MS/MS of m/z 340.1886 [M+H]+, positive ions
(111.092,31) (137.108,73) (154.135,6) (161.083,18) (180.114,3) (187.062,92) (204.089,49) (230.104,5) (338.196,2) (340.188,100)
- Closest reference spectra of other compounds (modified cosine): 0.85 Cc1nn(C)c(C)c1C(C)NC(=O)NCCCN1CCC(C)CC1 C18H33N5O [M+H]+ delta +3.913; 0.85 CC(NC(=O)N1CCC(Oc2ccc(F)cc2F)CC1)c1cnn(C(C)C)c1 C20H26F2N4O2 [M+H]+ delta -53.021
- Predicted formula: C17H21N7O
- Assign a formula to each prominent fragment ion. 230.104 C11H12N5O+; 204.089 C9H10N5O+; 187.062 C9H7N4O+; 180.114 C9H14N3O+; 161.083 C8H9N4+; 154.135 C8H16N3+; 137.108 C8H13N2+; 111.092 C6H11N2+
- Which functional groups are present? urea, pyridine, pyrazole
- Top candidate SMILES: Cc1nn(C)c(C)c1C(C)NC(=O)Nc1ccc(-n2cccn2)nc1
- Which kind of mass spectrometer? Bruker timsTOF Pro 2
- Collision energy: 20 eV
- Collision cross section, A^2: 184.3
